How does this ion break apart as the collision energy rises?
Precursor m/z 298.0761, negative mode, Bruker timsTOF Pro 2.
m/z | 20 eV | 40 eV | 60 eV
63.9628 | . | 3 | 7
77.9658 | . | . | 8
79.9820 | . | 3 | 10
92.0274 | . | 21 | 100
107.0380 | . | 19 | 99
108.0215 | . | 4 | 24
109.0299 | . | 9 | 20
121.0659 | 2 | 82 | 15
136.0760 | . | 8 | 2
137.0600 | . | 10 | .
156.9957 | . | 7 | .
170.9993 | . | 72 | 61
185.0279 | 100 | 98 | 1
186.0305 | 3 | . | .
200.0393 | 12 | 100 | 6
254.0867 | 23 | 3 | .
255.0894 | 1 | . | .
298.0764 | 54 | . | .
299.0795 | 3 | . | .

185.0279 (C8H9O3S-) dominates at low energy and 92.0274 (C6H4O-) at high energy.
{"adduct": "[M-H]-", "formula": "C13H17NO5S", "smiles": "c1(OCC)cccc(S(=O)(=O)NC2CC(C(=O)O)C2)c1", "name": "3-(3-ethoxybenzenesulfonamido)cyclobutane-1-carboxylic acid"}
